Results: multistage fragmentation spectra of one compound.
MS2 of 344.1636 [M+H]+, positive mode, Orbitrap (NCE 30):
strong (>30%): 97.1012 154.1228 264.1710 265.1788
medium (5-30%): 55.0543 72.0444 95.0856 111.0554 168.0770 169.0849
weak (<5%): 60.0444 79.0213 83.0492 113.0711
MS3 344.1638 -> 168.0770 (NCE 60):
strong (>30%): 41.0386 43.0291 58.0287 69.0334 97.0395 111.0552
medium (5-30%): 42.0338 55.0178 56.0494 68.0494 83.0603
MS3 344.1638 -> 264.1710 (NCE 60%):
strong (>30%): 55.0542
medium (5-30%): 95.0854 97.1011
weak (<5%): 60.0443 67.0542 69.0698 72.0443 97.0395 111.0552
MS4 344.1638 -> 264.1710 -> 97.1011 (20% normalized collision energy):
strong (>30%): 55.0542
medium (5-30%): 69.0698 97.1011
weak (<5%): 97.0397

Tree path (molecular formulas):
C15H26N3O4S+ -(C8H16O2S)-> C7H10N3O2+
C15H26N3O4S+ -(CH4O2S)-> C14H22N3O2+ -(C7H9N3O2)-> C7H13+
{"formula": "C15H25N3O4S", "smiles": "CN(CC1CCCCC1)C(=O)c1nnc(C(C)(C)S(C)(=O)=O)o1", "name": "N-(cyclohexylmethyl)-5-(2-methanesulfonylpropan-2-yl)-N-methyl-1,3,4-oxadiazole-2-carboxamide"}
